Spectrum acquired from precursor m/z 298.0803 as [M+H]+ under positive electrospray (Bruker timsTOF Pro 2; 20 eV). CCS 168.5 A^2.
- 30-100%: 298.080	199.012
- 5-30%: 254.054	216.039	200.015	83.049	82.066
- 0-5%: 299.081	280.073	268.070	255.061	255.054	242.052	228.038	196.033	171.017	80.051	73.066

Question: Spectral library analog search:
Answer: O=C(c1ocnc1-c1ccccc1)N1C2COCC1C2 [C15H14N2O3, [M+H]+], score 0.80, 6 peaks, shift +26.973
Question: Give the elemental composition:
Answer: C13H10F3N3O2
Question: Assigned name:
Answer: 5-{3-oxa-6-azabicyclo[3.1.1]heptane-6-carbonyl}-2-(trifluoromethyl)pyridine-3-carbonitrile
Question: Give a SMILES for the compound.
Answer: N#Cc1cc(C(=O)N2C3COCC2C3)cnc1C(F)(F)F
